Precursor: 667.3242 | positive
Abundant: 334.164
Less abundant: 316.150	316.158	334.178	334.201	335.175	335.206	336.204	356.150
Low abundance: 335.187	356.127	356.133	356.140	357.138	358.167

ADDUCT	[2M+H]+
NEUTRAL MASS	333.1576
FORMULA	C18H23NO5
FRAGMENTS	334.164 C18H24NO5+
NAME	4-(3-{7-methyl-2,6-dioxa-9-azaspiro[4.5]decan-9-yl}-3-oxopropyl)benzoic acid
SMILES	CC1CN(C(=O)CCc2ccc(C(=O)O)cc2)CC2(CCOC2)O1
INSTRUMENT	Bruker timsTOF Pro 2
COLLISION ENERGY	20 eV
CCS	253.1
